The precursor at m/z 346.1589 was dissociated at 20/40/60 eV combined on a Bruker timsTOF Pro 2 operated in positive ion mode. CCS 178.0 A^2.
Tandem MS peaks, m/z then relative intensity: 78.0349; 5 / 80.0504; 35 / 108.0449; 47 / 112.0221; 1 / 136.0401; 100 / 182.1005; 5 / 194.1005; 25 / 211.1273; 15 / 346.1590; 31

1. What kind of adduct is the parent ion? [M+H]+
2. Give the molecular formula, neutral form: C18H23N3O2S
3. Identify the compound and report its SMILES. O=C(Cn1ccccc1=O)NCCc1nc(C2CCCCC2)cs1
